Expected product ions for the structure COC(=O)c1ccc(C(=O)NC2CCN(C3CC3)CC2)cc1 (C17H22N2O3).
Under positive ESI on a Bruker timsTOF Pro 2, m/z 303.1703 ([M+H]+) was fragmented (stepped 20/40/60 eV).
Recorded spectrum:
over 30% at m/z 124.113,163.040,303.171.
5 to 30% at m/z 96.081,103.018,135.045.
up to 5% at m/z 70.065,75.023,119.014,120.021,122.097,232.097.
Collision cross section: 176.8
